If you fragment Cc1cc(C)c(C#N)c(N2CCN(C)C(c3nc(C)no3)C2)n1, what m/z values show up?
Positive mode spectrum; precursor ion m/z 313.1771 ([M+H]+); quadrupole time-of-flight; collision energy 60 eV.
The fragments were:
- 82.065 = 24 [C5H8N+]
- 97.088 = 18
- 131.061 = 100 [C8H7N2+]
- 146.084 = 27 [C9H10N2+]
- 160.088 = 65 [C9H10N3+]
- 172.086 = 46 [C10H10N3+]
- 186.103 = 43 [C11H12N3+]
- 199.099 = 29 [C11H11N4+]
CCS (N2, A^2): 251.9
